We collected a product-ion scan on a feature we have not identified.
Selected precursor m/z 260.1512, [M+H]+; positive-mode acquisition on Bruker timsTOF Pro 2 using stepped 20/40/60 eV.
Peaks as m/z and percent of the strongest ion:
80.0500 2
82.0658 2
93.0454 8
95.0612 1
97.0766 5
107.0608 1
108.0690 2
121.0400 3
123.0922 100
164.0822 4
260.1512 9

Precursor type [M+H]+; M(neutral) = 260.1512 - 1.0073 = 259.1439 Da.
Within 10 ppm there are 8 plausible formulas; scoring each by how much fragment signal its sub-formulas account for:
C10H18FN5O2 -2.0 ppm, 94%
C13H17N5O +2.4 ppm, 100%
C11H22N3O2P -4.0 ppm, 94%
C12H22ClN3O -4.7 ppm, 87%
Formula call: C13H17N5O | +2.4 ppm | RDBE 8
Fragment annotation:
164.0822 C8H10N3O+, loss of C5H8N2
123.0922 C7H11N2+, loss of C6H7N3O
121.0400 C6H5N2O+, loss of C7H13N3
97.0766 C5H9N2+, loss of C8H9N3O
93.0454 C5H5N2+, loss of C8H13N3O
Matched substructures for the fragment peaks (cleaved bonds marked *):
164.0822 *C(C)NC(=O)c1cnc(C)cn1
123.0922 *C(C)c1cnn(C)c1C
121.0400 *C(=O)c1cnc(C)cn1
97.0766 *c1cnn(C)c1C
Conclusion: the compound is c1(C)c(C(C)NC(=O)c2cnc(C)cn2)cnn1C, formula C13H17N5O.
